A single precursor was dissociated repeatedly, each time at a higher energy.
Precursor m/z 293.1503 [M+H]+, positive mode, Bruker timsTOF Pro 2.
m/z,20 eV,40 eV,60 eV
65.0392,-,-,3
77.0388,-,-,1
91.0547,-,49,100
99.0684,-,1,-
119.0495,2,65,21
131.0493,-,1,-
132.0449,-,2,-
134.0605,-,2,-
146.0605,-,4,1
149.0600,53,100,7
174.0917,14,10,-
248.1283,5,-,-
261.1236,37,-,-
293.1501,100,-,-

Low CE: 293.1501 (C15H21N2O4+) most intense. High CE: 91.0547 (C7H7+) most intense.
Q: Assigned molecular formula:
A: C15H20N2O4
Q: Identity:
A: methyl 2-{[(6R)-2-carbamoyl-6-methylmorpholin-4-yl]methyl}benzoate
Q: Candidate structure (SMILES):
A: COC(=O)c1ccccc1CN1CC(C)OC(C(N)=O)C1
